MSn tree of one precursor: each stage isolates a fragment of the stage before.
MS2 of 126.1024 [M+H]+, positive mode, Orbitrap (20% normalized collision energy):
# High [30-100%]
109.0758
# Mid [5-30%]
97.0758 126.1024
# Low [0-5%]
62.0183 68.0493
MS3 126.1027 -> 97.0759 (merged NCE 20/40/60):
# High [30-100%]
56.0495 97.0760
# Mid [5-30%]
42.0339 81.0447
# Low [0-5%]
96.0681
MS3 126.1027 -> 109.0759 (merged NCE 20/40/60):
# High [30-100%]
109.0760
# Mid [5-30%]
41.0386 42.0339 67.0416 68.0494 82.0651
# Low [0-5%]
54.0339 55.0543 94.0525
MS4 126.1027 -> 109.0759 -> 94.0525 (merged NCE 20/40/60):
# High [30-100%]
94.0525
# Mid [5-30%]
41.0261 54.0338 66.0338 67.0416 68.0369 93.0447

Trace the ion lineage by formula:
C6H12N3+ -(CH3N)-> C5H9N2+
C6H12N3+ -(H3N)-> C6H9N2+ -(CH3)-> C5H6N2+
FORMULA: C6H11N3
CLASS: Organonitrogen compounds / Amines
NP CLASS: Alkaloids; Histidine alkaloids; Imidazole alkaloids
SMILES: Cn1cnc(CCN)c1
NAME: 1-Methylhistamine
